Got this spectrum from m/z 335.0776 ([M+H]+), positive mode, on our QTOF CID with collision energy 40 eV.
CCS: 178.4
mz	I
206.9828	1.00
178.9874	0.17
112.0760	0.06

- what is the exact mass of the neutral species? 334.0696
- Candidate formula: C14H14ClF3N2O2
- Fragment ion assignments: 206.9828 C8H3ClF3O+; 178.9874 C7H3ClF3+; 112.0760 C6H10NO+
- Inferred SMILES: CC1(CNC(=O)c2ccc(Cl)c(C(F)(F)F)c2)CCC(=O)N1
